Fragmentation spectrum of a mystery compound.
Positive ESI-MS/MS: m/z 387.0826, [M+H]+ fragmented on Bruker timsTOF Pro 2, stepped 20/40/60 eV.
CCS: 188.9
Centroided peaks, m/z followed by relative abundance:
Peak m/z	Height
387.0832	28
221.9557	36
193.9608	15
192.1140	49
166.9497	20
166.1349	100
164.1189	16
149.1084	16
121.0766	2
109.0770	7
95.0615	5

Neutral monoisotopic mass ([M+H]+): 387.0826 - 1.0073 = 386.0753 Da
Allowing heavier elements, C18H19BrN4O fits at +2.8 ppm (RDBE 11).
Fragment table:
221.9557 C9H5BrNO+, loss of C9H15N3
193.9608 C8H5BrN+, loss of C10H15N3O
192.1140 C10H14N3O+, loss of C8H6BrN
166.1349 C9H16N3+, loss of C9H4BrNO
164.1189 C9H14N3+, loss of C9H6BrNO
149.1084 C9H13N2+, loss of C9H7BrN2O
109.0770 C6H9N2+, loss of C12H11BrN2O
95.0615 C5H7N2+, loss of C13H13BrN2O
Bond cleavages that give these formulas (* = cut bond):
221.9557 *C(=O)c1cc2ccc(Br)cc2[nH]1
193.9608 *c1cc2ccc(Br)cc2[nH]1
192.1140 *C(=O)N1CCC(c2cc(C)n[nH]2)CC1
166.1349 *N1CCC(c2cc(C)n[nH]2)CC1
Identified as Cc1cc(C2CCN(C(=O)c3cc4ccc(Br)cc4[nH]3)CC2)[nH]n1 (molecular formula C18H19BrN4O).
